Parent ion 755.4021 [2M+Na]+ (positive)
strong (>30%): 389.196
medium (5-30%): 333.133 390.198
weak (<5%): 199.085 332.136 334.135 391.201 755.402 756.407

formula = C21H26N4O2
precursor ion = C42H52N8NaO4+
smiles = N(C(=O)c1ccccc1NC(=O)c1cc(C2CC2)n(C(C)(C)C)n1)C1CC1
instrument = Bruker timsTOF Pro 2
collision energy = stepped 20/40/60 eV
ccs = 288.1
